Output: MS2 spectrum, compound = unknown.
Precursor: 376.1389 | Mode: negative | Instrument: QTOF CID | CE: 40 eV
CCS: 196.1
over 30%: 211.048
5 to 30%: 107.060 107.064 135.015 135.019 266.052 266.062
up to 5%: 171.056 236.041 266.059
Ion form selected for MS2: [M-H]-. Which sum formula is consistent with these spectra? C18H18F3N5O. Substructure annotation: nitrile, urea, benzene ring, piperidine, pyrazole, trifluoromethyl. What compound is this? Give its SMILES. N#CC1CCN(C(=O)NCc2ccc(-n3ccc(C(F)(F)F)n3)cc2)CC1.
